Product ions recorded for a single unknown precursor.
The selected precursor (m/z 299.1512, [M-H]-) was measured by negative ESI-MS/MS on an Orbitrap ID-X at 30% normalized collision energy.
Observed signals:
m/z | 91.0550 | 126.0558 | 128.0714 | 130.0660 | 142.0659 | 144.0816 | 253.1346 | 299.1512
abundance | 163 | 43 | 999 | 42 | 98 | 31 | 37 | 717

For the [M-H]- case the neutral comes to 299.1512 + 1.0073 = 300.1585 Da.
How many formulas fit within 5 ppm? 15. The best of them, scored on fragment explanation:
C16H20N4O2 -0.5 ppm, 100%
C8H24N6O4S +1.7 ppm, 71%
C13H21FN4O3 -4.3 ppm, 90%
best_formula=C16H20N4O2 ppm_error=-0.5 rdbe=9
Going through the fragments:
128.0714 C6H10NO2-, loss of C10H9N3
126.0558 C6H8NO2-, loss of C10H11N3
91.0550 C7H7-, loss of C9H12N4O2
Compound: C(=O)(O)C1CCCCN1Cc1cn(Cc2ccccc2)nn1; Formula: C16H20N4O2
